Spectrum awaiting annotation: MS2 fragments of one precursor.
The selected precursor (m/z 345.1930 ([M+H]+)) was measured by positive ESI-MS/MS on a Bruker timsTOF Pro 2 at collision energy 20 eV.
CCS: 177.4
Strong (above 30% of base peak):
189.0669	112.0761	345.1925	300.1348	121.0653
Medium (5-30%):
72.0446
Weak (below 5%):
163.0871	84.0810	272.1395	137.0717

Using [M+H]+, the arithmetic 345.1930 - 1.0073 gives 344.1857 Da for M.
42 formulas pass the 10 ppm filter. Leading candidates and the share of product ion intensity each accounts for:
C11H24N10OS +0.6 ppm, 100%
C18H24N4O3 +2.6 ppm, 100%
C13H25ClN8O +5.1 ppm, 100%
Rather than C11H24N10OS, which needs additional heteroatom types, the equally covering C18H24N4O3 is selected (+2.6 ppm, RDBE 9).
Identify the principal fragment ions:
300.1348 C16H18N3O3+, loss of dimethylamine or ethylamine (C2H7N)
189.0669 C10H9N2O2+, loss of C8H16N2O
163.0871 C9H11N2O+, loss of C9H14N2O2
121.0653 C8H9O+, loss of C10H16N4O2; methoxybenzyl
112.0761 C6H10NO+, loss of C12H15N3O2
84.0810 C5H10N+, loss of C13H15N3O3; tetrahydropyridinium (piperidine type)
72.0446 C3H6NO+, loss of C15H19N3O2
Observed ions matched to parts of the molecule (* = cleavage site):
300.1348 *C(=O)N1CCC(c2nc(Cc3ccc(OC)cc3)no2)CC1
189.0669 *c1nc(Cc2ccc(OC)cc2)no1
121.0653 *Cc1ccc(OC)cc1
112.0761 *C(=O)N1CCC(*)CC1
Confirmed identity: 4-{3-[(4-methoxyphenyl)methyl]-1,2,4-oxadiazol-5-yl}-N,N-dimethylpiperidine-1-carboxamide, C18H24N4O3, COc1ccc(Cc2noc(C3CCN(C(=O)N(C)C)CC3)n2)cc1
